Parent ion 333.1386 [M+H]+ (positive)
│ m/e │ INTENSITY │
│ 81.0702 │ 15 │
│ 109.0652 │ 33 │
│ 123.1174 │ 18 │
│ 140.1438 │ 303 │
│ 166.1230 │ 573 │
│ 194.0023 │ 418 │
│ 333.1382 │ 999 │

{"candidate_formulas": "C10H26Cl2N6S (-1.0 ppm), C16H20N4O2S (+1.9 ppm), C12H20N4O7 (-5.6 ppm); 65 CHNOPSFCl formulas within 10 ppm", "formula": "C16H20N4O2S", "fragments": "194.0023 C7H4N3O2S+; 166.1230 C10H16NO+; 140.1438 C9H18N+; 109.0652 C7H9O+", "rdbe": "9", "smiles": "CC1CN(C(=O)Nc2nnc(-c3ccco3)s2)C2CCCCC12", "instrument": "Bruker timsTOF Pro 2", "collision_energy": "20 eV", "ccs": "180.1"}
